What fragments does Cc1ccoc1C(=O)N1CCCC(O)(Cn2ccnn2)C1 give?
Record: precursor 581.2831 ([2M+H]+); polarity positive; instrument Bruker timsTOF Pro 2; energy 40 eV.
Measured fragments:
(291.1451 : 100)
(109.0279 : 66)
(204.1009 : 41)
(96.0820 : 12)
(209.1045 : 8)
(222.1125 : 8)
